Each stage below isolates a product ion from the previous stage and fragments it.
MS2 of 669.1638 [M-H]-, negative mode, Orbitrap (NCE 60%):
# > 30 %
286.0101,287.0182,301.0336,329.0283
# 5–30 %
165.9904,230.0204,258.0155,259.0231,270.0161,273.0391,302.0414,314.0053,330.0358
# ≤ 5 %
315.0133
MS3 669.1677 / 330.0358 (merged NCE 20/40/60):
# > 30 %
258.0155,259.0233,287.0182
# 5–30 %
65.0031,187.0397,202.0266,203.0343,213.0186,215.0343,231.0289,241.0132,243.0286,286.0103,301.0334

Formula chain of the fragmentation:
C29H33O18-, minus C13H23O10 gives C16H10O8-
Formula: C29H34O18
Smiles: COc1cc(-c2oc3cc(O)c(OC)c(O)c3c(=O)c2OC2OC(COC3OC(CO)C(O)C(O)C3O)C(O)C(O)C2O)ccc1O
Name: Spinacetin 3-gentiobioside
